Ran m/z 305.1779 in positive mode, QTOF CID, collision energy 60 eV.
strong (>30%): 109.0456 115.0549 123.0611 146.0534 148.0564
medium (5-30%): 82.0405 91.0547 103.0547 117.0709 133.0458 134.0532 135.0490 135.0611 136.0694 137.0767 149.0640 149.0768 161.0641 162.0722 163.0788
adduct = [M+H]+
neutral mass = 304.1699
formula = C16H21FN4O
rdbe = 8
groups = tertiary amine, benzene ring, morpholine, aryl fluoride
smiles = CCn1nncc1CN1CCOC(c2ccc(F)c(C)c2)C1
name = 4-[(1-ethyl-1H-1,2,3-triazol-5-yl)methyl]-2-(4-fluoro-3-methylphenyl)morpholine
